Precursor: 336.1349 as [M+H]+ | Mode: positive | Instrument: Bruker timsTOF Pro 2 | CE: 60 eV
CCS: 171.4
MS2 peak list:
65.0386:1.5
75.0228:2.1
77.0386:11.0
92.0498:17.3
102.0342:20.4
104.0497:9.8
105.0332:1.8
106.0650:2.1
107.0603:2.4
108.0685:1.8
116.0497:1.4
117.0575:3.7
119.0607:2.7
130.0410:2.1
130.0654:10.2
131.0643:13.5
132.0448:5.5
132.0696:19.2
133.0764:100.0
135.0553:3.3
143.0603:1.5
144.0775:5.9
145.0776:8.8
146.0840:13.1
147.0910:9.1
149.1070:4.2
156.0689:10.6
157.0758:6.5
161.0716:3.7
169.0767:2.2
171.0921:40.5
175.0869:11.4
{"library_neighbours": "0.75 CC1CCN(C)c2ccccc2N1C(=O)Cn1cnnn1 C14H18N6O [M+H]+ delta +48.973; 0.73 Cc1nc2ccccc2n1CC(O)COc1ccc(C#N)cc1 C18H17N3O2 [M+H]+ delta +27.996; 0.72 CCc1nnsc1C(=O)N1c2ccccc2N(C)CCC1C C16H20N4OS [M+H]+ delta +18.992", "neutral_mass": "335.1270", "candidate_formulas": "C19H17N3O3 (+1.9 ppm), C11H21N5O5S (+3.8 ppm), C12H25F3NO2PS (-5.8 ppm); 59 CHNOPSFCl formulas within 10 ppm", "formula": "C19H17N3O3", "fragments": "171.0921 C11H11N2+, 133.0764 C8H9N2+, 102.0342 C7H4N+", "diagnostic_ions": "77.0386 = phenyl", "smiles": "CC1(C)C(=O)Nc2ccccc2N1C(=O)COc1ccccc1C#N"}
